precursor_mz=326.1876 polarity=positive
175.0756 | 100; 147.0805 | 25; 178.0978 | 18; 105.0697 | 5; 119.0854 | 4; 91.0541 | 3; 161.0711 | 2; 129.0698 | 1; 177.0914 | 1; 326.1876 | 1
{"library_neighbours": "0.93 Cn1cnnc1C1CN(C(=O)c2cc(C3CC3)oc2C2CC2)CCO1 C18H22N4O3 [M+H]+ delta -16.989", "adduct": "[M+H]+", "neutral_mass": "325.1790", "candidate_formulas": "C16H24FN3O3 (+0.5 ppm), C18H28ClNO2 (-1.6 ppm), C11H25ClFN7O (+3.1 ppm), C19H23N3O2 (+4.0 ppm); 13 CHNOPSFCl formulas within 5 ppm", "formula": "C19H23N3O2", "smiles": "O=C(c1cc(C2CC2)oc1C1CC1)N1CCCC(c2ccn[nH]2)C1", "instrument": "Orbitrap ID-X", "collision_energy": "30% (normalized)"}
